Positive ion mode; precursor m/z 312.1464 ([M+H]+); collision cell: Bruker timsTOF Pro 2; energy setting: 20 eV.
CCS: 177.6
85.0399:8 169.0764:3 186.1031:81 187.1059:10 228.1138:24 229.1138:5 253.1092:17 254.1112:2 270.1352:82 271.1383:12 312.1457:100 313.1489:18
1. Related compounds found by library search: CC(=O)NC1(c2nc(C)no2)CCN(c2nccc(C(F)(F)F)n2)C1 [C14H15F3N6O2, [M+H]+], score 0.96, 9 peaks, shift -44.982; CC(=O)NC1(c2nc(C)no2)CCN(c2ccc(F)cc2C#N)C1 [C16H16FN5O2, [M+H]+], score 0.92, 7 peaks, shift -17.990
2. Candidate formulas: C13H26FNO2S2 (+0.7 ppm), C13H18FN5O3 (-0.8 ppm), C16H17N5O2 (+2.9 ppm), C11H17F4N5O (+7.1 ppm), C13H21N5O2S (-7.9 ppm); 28 CHNOPSFCl formulas within 10 ppm
3. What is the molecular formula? C16H17N5O2
4. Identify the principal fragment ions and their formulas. 270.1352 C14H16N5O+; 253.1092 C14H13N4O+; 228.1138 C13H14N3O+; 186.1031 C11H12N3+; 85.0399 C3H5N2O+
5. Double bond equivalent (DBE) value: 11
6. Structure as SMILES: CC(=O)NC1(c2nc(C)no2)CCN(c2ccc(C#N)cc2)C1
